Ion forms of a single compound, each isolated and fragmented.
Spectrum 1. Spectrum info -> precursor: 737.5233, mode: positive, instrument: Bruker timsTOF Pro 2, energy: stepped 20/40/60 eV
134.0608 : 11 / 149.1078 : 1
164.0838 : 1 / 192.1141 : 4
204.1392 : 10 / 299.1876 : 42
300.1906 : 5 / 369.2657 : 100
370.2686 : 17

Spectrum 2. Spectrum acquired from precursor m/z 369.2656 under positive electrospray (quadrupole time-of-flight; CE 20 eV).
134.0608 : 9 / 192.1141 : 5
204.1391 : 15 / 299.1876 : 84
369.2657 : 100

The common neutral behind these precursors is 368.2580 from 737.5233 as [2M+H]+; 368.2583 from 369.2656 as [M+H]+.
Q: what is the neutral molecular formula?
C22H32N4O
Peak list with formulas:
from the [M+H]+ precursor, 299.1876 C17H23N4O+, 204.1391 C13H18NO+, 192.1141 C10H14N3O+, 134.0608 C8H8NO+
Best-matching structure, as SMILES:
Cc1c(NC(C)C(C)C)cccc1C(=O)N1CCC(c2cnn(C)c2)CC1
